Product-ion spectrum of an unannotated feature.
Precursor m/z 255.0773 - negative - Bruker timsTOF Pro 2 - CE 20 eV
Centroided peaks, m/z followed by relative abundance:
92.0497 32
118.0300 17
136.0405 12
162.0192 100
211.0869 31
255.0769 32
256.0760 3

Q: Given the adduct [M-H]-, what is the neutral mass? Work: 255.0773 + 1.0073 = 256.0846 Da.
Candidates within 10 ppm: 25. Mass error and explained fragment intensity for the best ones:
C14H12N2O3 -0.8 ppm, 99%
C8H13N6O2P +3.2 ppm, 99%
C9H12F4N2O2 +4.2 ppm, 84%
C7H9FN8O2 +5.2 ppm, 99%
C11H13FN2O4 -5.3 ppm, 99%
Parsimony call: C14H12N2O3 (-0.8 ppm, RDBE 10) beats C8H13N6O2P, which covers the fragments equally but needs more heteroatom kinds.
Assign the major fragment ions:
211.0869 C13H11N2O-, loss of carbon dioxide (CO2)
162.0192 C8H4NO3-, loss of C6H7N
136.0405 C7H6NO2-, loss of C7H5NO
118.0300 C7H4NO-, loss of C7H7NO2
92.0497 C6H6N-, loss of C8H5NO3
Formula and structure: C14H12N2O3; O=C(Cc1cccnc1)Nc1ccc(C(=O)O)cc1
